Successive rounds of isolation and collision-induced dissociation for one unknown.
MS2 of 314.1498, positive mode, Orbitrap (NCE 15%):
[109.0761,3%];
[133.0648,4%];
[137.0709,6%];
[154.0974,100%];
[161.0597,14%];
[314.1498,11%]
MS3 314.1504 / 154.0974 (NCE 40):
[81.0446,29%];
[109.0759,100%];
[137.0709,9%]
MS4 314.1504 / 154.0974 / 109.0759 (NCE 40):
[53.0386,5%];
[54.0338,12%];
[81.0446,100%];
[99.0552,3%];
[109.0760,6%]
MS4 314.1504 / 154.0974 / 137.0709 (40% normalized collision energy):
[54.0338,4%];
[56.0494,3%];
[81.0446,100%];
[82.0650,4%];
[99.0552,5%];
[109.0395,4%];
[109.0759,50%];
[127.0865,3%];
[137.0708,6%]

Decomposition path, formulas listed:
C17H20N3O3+, minus C10H8O2 gives C7H12N3O+, minus CH3NO gives C6H9N2+
C17H20N3O3+, minus C10H8O2 gives C7H12N3O+, minus H3N gives C7H9N2O+
Question: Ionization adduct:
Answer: [M+H]+
Question: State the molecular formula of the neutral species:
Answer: C17H19N3O3
Question: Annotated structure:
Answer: CCn1ccc(CC(=O)NC2CC(C(=O)O)c3ccccc32)n1
